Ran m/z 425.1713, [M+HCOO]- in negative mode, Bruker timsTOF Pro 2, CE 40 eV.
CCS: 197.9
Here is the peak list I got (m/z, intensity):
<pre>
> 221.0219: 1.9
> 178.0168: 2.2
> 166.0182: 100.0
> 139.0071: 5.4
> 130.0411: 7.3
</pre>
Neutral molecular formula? C17H25ClN6O2. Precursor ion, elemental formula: C18H26ClN6O4-. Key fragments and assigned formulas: 166.0182 C7H5ClN3-, 130.0411 C7H4N3-. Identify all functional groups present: alcohol, tertiary amine, urea, piperazine, pyrazole, pyrimidine, aryl chloride. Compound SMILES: CC(C)(O)CN1CCN(C(=O)NCCc2cnc3c(Cl)cnn3c2)CC1.
